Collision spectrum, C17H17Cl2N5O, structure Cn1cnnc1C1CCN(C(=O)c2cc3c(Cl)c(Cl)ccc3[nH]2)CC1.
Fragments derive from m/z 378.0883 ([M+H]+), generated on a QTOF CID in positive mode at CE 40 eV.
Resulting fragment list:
82.065 5%, 123.080 4%, 150.103 23%, 165.114 9%
167.130 100%, 183.972 5%, 193.109 59%, 211.967 33%
